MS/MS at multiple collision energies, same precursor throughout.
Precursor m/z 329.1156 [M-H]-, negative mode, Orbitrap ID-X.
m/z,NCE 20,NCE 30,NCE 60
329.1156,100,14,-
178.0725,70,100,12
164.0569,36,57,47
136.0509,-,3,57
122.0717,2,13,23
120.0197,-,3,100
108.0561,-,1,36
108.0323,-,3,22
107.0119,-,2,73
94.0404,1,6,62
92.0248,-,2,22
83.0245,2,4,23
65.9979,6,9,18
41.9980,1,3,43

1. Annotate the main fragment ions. 178.0725 C7H8N5O-; 164.0569 C6H6N5O-; 41.9980 CNO-
2. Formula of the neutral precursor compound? C15H15FN6O2
3. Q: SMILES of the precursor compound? CCn1nnc2c(=O)n(CC(=O)NCc3ccc(F)cc3)cnc21
